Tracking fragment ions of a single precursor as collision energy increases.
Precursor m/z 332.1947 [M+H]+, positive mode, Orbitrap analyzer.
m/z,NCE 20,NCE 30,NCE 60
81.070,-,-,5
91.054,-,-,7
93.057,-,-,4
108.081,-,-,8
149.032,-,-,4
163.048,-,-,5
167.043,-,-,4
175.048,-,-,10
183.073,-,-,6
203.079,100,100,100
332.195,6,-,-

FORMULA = C16H24F3N3O
SMILES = FC(F)(F)c1nc(CNC2CCOC(C)(C)C2)c2n1CCCC2
